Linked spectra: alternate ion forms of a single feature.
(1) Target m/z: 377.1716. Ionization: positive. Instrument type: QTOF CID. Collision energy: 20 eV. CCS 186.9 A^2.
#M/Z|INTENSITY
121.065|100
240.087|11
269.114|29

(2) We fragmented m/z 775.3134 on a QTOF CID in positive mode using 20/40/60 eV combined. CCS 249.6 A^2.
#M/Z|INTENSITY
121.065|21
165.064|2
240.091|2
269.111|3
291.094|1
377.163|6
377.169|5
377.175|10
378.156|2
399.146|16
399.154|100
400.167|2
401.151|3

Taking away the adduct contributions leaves 376.1643 from 377.1716 as [M+H]+, 376.1621 from 775.3134 as [2M+Na]+.
Formula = C19H24N2O6
Fragments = from the [2M+Na]+ precursor, 399.154 C19H24N2NaO6+; 121.065 C8H9O+
Name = 2-(4-{1-[(4-methoxyphenyl)methyl]-5-oxopyrrolidine-3-carbonyl}morpholin-2-yl)acetic acid
Smiles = COc1ccc(CN2CC(C(=O)N3CCOC(CC(=O)O)C3)CC2=O)cc1
